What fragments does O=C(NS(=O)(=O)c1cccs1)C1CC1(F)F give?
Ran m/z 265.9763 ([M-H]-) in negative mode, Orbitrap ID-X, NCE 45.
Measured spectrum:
41.9981 (6.0) 77.9650 (12.9) 82.9956 (35.8) 98.9905 (12.7) 146.9574 (16.2) 161.9683 (26.3) 162.9523 (3.1) 215.9787 (100.0)
